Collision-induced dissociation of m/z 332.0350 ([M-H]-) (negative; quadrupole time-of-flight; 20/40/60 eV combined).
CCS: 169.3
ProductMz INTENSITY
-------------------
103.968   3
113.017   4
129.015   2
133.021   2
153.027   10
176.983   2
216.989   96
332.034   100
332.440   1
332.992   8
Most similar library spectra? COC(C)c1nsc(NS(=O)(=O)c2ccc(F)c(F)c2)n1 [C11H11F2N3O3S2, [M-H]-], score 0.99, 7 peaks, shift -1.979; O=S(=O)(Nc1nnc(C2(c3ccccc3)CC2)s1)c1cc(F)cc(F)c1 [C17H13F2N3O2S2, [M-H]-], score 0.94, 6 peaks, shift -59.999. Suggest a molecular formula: C12H13F2N3O2S2. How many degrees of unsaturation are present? 7. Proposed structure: s1nc(C(C)(C)C)nc1NS(=O)(=O)c1ccc(F)c(F)c1.
